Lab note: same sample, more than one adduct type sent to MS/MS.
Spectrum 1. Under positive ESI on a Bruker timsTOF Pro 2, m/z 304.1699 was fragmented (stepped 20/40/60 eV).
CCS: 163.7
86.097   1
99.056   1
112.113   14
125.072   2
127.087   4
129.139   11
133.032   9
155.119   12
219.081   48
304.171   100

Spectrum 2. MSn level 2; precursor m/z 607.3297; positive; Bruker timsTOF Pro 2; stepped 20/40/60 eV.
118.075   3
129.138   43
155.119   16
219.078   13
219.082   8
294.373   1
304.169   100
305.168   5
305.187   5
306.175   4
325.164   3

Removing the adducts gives 303.1626 from 304.1699 as [M+H]+, 303.1612 from 607.3297 as [2M+H]+.
{"formula": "C13H25N3O3S", "fragments": "from the [2M+H]+ precursor, 304.169 C13H26N3O3S+, 155.119 C8H15N2O+, 129.138 C7H17N2+", "smiles": "O=C(NCCN1CCCCC1)NCC1CCS(=O)(=O)C1"}
